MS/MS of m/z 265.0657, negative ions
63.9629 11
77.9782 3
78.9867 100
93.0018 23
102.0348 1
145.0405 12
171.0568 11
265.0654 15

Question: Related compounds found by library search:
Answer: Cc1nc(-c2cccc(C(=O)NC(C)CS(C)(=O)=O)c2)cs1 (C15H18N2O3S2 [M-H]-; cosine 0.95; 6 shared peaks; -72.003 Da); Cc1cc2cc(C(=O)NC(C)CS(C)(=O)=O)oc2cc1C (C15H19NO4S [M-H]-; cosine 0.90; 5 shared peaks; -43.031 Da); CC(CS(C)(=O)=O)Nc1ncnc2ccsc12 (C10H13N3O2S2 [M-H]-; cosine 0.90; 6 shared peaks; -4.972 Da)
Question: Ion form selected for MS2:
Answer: [M-H]-
Question: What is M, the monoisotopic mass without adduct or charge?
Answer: 266.0725
Question: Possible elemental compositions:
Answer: C12H14N2O3S (+1.7 ppm), C10H16FO5P (+3.9 ppm), C10H19O4PS (-4.5 ppm), C9H12F2N2O5 (+5.8 ppm); 31 CHNOPSFCl formulas within 10 ppm
Question: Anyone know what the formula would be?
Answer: C12H14N2O3S
Question: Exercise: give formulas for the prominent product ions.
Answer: 171.0568 C10H7N2O-, 145.0405 C8H5N2O-, 93.0018 C2H5O2S-, 78.9867 CH3O2S-, 63.9629 O2S-
Question: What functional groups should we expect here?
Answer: amide; sulfone; nitrile; benzene ring
Question: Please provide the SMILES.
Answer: CC(CS(C)(=O)=O)NC(=O)c1ccc(C#N)cc1
Question: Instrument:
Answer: Bruker timsTOF Pro 2
Question: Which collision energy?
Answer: 20 eV
Question: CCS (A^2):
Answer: 159.2
